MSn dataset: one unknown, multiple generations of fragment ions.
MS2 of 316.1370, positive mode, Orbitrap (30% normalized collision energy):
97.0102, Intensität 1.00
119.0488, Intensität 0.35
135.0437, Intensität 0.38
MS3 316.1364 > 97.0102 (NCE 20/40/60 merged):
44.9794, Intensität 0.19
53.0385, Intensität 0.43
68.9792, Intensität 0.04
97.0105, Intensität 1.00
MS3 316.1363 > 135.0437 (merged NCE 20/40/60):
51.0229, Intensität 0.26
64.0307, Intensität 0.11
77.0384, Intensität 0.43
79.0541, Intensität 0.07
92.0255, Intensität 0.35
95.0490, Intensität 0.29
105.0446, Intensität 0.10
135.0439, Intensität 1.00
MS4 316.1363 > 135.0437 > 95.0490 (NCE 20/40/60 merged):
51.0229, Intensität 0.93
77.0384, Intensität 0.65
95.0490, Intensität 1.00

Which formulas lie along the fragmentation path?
C18H22NO2S+ -(C13H17NO2)-> C5H5S+
Adduct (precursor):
[M+H]+
State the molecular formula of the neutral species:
C18H21NO2S
Compound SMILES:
Cc1ccccc1C(=O)N(Cc1cccs1)C1CCOCC1
